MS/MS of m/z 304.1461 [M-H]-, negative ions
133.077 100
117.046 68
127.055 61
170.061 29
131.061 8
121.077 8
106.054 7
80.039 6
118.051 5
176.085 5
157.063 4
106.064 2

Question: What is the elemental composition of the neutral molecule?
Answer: C19H19N3O
Question: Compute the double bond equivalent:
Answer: 12
Question: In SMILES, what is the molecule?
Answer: O=C(c1cccc2ccccc12)N1CCCCC1c1ncc[nH]1
Question: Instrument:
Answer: Bruker timsTOF Pro 2
Question: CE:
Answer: 40 eV
Question: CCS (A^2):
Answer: 174.2
